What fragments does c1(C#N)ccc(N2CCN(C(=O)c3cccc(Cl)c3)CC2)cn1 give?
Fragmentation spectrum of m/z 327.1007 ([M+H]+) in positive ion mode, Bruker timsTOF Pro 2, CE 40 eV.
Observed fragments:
111.0003	327
138.9953	999
146.0728	21
208.0534	67
Collision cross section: 178.3
